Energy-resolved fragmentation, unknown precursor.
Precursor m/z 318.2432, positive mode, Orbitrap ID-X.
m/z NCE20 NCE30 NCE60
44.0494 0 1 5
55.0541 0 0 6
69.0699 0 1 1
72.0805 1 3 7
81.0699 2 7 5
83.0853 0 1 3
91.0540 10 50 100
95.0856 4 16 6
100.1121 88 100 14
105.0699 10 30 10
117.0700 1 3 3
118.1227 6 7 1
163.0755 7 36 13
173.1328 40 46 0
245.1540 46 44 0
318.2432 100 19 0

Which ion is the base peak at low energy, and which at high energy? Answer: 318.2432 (C20H32NO2+) and 91.0540 (C7H7+), respectively.
{"adduct": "[M+H]+", "formula": "C20H31NO2", "class": "Benzenoids / Benzene and substituted derivatives", "name": "drofenine", "smiles": "CCN(CC)CCOC(=O)C(c1ccccc1)C1CCCCC1"}
